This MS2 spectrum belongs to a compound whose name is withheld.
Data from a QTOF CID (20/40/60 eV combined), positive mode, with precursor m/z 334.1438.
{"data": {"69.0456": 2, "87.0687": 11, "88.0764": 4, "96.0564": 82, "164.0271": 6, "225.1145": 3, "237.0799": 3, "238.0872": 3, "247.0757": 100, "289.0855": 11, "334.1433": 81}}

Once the [M+H]+ adduct is accounted for, M = 334.1438 - 1.0073 = 333.1365 Da.
Elemental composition C16H20ClN5O (+2.7 ppm, RDBE 9), picked from 54 formulas within 10 ppm.
Observed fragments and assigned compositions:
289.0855 C14H14ClN4O+, loss of dimethylamine or ethylamine (C2H7N)
247.0757 C12H12ClN4+, loss of C4H9NO
164.0271 C9H7ClN+, loss of C7H14N4O
96.0564 C4H6N3+, loss of C12H15ClN2O
88.0764 C4H10NO+, loss of C12H11ClN4
These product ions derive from CN(C)C(=O)CC1CN(Cc2cnn(C)n2)c2ccc(Cl)cc21, molecular formula C16H20ClN5O.
Stereo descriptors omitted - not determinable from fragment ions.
